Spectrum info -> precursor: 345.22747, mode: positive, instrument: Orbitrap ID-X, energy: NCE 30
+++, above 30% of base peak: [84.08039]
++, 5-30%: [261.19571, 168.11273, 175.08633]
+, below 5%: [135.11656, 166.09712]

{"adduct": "[M+H]+", "fragments": "261.19571 C16H25N2O+, 175.08633 C10H11N2O+, 168.11273 C8H14N3O+, 135.11656 C10H15+, 84.08039 C5H10N+", "formula": "C19H28N4O2", "rdbe": "8", "groups": "urea, piperidine", "smiles": "Cc1noc(C2CCCCN2C(=O)NC2CC3CC2C2CCCC32)n1"}
